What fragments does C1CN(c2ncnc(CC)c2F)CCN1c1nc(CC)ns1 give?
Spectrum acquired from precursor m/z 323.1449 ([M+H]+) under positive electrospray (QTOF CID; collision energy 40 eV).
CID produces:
100.022 <0.196> / 101.018 <0.068> (C3H5N2S+) / 127.033 <0.786> (C5H7N2S+) / 141.083 <0.330> / 142.081 <0.078> / 148.088 <0.102> (C8H10N3+) / 153.070 <0.087> / 156.060 <0.151> (C6H10N3S+) / 168.094 <1.000> (C8H11FN3+) / 182.075 <0.407> (C8H12N3S+) / 194.110 <0.311> (C10H13FN3+) / 236.131 <0.315> / 323.145 <0.113> (C14H20FN6S+)
